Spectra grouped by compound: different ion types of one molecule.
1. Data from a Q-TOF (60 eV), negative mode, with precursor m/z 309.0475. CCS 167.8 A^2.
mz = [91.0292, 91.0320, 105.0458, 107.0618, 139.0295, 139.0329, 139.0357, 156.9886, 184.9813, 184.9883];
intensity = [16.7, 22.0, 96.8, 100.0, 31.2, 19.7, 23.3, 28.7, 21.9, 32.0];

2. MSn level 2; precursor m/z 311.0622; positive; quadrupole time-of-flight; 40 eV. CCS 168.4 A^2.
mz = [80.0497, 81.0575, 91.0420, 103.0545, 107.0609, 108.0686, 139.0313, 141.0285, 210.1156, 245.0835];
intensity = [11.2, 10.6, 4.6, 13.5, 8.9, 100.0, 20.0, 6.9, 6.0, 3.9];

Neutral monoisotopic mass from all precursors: 310.0548 from 309.0475 as [M-H]-, 310.0549 from 311.0622 as [M+H]+.
formula	C14H15ClN2O2S
fragments	from the [M+H]+ precursor, 139.0313 C8H8Cl+; 108.0686 C6H8N2+; 107.0609 C6H7N2+; 103.0545 C8H7+; 80.0497 C5H6N+
smiles	c1(C)cccnc1NS(=O)(=O)c1cc(C)c(Cl)cc1C
